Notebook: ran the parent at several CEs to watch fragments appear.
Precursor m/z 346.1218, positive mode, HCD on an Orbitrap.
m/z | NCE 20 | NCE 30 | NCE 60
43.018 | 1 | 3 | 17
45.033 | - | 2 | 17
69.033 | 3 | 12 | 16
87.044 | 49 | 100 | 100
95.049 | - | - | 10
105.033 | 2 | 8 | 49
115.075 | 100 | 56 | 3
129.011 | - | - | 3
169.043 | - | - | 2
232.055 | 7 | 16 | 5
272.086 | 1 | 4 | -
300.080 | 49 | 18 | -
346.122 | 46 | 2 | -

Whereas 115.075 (C6H11O2+) is the most intense fragment under gentle conditions, 87.044 (C4H7O2+) prevails under harsh ones.
Adduct: [M+H]+
Fragments: 300.080 C15H14N3O2S+; 232.055 C11H10N3OS+; 115.075 C6H11O2+; 105.033 C7H5O+; 95.049 C6H7O+; 87.044 C4H7O2+; 69.033 C4H5O+; 45.033 C2H5O+
Formula: C17H19N3O3S
Smiles: CCOC(=O)CCCSc1ccc(NC(=O)c2ccccc2)nn1
